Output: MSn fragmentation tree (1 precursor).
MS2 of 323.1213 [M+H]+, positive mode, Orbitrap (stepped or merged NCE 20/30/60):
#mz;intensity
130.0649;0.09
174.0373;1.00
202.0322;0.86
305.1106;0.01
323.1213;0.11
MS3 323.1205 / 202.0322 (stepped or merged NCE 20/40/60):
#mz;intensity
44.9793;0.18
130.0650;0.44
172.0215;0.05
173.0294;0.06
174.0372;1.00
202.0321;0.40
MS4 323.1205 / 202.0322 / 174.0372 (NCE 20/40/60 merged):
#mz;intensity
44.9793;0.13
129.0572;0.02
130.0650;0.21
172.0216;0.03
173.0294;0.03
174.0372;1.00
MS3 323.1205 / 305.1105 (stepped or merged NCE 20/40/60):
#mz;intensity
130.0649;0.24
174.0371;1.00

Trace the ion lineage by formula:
C19H19N2OS+, minus C8H11N gives C11H8NOS+, minus CO gives C10H8NS+
C19H19N2OS+, minus H2O gives C19H17N2S+
- Which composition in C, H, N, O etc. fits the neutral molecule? C19H18N2OS
- What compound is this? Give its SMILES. Cc1cccc(C)c1NC(=O)CSc1cccc2cccnc12
- What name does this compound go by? N-(2,6-dimethylphenyl)-2-(8-quinolinylsulfanyl)acetamide
